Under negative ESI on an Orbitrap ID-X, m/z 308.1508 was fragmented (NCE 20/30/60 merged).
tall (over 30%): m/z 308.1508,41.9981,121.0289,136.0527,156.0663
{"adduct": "[M-H]-", "neutral_mass": "309.1576", "formula": "C16H23NO5", "fragments": "156.0663 C7H10NO3-; 136.0527 C8H8O2-; 121.0289 C7H5O2-; 41.9981 CNO-", "diagnostic_ions": "41.9981 = cyanate", "smiles": "COc1ccc(CC(=O)NCC2(O)CCOCC2)cc1OC"}
